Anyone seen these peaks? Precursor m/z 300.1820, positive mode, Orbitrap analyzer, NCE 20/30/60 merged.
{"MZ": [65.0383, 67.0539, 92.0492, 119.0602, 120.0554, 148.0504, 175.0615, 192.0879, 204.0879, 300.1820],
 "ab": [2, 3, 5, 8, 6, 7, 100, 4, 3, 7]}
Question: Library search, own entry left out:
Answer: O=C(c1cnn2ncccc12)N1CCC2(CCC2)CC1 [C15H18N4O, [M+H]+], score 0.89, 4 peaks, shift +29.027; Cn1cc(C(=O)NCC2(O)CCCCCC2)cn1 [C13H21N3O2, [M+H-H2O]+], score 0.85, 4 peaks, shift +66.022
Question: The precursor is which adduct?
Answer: [M+H]+
Question: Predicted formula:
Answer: C16H21N5O
Question: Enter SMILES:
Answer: Cn1ccc(-c2[nH]ncc2C(=O)NC2CC23CCCCC3)n1
